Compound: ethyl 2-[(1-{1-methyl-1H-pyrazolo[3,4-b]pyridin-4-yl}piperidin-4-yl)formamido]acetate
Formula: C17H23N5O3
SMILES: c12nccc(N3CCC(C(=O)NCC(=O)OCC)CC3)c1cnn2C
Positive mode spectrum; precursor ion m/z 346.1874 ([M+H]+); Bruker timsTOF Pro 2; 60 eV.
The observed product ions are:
mz	rel. int.	assignment
132.056	7	C7H6N3+
133.064	29
134.071	8	C7H8N3+
147.080	28
148.078	12
149.083	13	C7H9N4+
160.088	8	C9H10N3+
161.083	100	C8H9N4+
173.083	9	C9H9N4+
174.092	23
175.099	12	C9H11N4+
187.099	30	C10H11N4+
201.114	9	C11H13N4+
215.130	56	C12H15N4+
243.125	12	C13H15N4O+
260.152	5	C13H18N5O+
261.136	15
272.151	23	C14H18N5O+
Collision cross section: 182.9
